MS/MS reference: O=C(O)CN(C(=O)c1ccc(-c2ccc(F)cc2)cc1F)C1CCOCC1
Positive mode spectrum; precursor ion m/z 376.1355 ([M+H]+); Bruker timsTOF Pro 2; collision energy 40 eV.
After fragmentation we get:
188.0442 32 (C12H6F2+),
189.0520 58 (C12H7F2+),
217.0470 1000 (C13H7F2O+)
